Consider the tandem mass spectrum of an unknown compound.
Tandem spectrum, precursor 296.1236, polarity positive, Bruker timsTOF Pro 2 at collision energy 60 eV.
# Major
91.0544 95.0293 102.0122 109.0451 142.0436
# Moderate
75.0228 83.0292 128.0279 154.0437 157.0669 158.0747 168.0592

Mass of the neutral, [M+H]+ basis: 296.1236 - 1.0073 = 295.1163 Da
Formula: C14H18FN3OS, +2.9 ppm, RDBE 7 (one of 29 candidates at 10 ppm).
Proposed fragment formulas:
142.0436 C5H8N3S+, loss of C9H11FO
109.0451 C7H6F+, loss of C7H13N3OS; fluorobenzyl
102.0122 C2H4N3S+, loss of C12H15FO
95.0293 C6H4F+, loss of C8H15N3OS
91.0544 C7H7+, loss of C7H12FN3OS
The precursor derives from 3-tert-butyl-5-{[2-(2-fluorophenoxy)ethyl]sulfanyl}-4H-1,2,4-triazole (C14H18FN3OS), SMILES C(COc1ccccc1F)Sc1nnc(C(C)(C)C)[nH]1.
